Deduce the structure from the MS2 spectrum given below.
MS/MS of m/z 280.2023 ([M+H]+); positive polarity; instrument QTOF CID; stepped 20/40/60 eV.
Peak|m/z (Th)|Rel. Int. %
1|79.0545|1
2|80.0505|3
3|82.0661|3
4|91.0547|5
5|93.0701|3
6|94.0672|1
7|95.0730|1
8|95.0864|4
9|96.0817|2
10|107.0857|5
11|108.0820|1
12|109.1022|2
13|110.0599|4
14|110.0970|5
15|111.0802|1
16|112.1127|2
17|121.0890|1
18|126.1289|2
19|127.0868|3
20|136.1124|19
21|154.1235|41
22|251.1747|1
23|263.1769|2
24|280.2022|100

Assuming [M+H]+, subtracting the adduct gives 280.2023 - 1.0073 = 279.1950 Da for the neutral.
Considering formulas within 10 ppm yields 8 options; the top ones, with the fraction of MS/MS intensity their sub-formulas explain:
C8H25N9S -1.2 ppm, 25%
C15H25N3O2 +1.2 ppm, 99%
C8H22FN9O +6.8 ppm, 48%
C13H24F3N3 +10.0 ppm, 21%
C15H25N3O2 accounts for m/z 154.1235 as C9H16NO+, something the runner-up C8H22FN9O cannot do.
Best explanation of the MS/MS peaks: C15H25N3O2 (+1.2 ppm, RDBE 5).
Fragment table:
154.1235 C9H16NO+, loss of C6H10N2O
136.1124 C9H14N+, loss of C6H12N2O2
110.0970 C7H12N+, loss of C8H14N2O2
110.0599 C6H8NO+, loss of C9H18N2O
107.0857 C8H11+, loss of C7H15N3O2
95.0864 C7H11+, loss of C8H15N3O2
91.0547 C7H7+, loss of C8H19N3O2
Assign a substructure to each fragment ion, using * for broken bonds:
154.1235 *C(=O)CC(C)C1CCNCC1
110.0970 *C(C)C1CCNCC1
110.0599 *c1c(CC)noc1C
Top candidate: N-(3-ethyl-5-methyl-1,2-oxazol-4-yl)-3-(piperidin-4-yl)butanamide, C15H25N3O2, SMILES CCc1noc(C)c1NC(=O)CC(C)C1CCNCC1
